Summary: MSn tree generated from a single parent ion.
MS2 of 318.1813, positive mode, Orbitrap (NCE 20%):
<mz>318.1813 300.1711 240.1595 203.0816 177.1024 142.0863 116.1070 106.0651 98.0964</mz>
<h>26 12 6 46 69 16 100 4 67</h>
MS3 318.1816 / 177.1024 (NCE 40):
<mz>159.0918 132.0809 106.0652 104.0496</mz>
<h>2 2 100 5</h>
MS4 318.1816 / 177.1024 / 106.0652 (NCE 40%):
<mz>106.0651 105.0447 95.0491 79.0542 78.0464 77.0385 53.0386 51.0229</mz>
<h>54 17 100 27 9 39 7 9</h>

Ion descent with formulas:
C17H24N3O3+, minus C7H11NO2 gives C10H13N2O+, minus C3H5NO gives C7H8N+
{"adduct": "[M+H]+", "formula": "C17H23N3O3", "smiles": "C1N(C(=O)NC2CCN(c3ccccc3)C2=O)CCCC1(C)O"}
